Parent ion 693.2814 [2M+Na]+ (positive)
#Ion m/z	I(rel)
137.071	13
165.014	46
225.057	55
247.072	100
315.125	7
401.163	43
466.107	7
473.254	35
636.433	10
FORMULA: C17H19F2N3O2
FRAGMENTS: 137.071 C7H9N2O+
SMILES: CC(C)n1cc(C(=O)N2CCOC(c3ccc(F)c(F)c3)C2)cn1
NAME: 2-(3,4-difluorophenyl)-4-[1-(propan-2-yl)-1H-pyrazole-4-carbonyl]morpholine
INSTRUMENT: Bruker timsTOF Pro 2
COLLISION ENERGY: 60 eV
CCS: 252.1
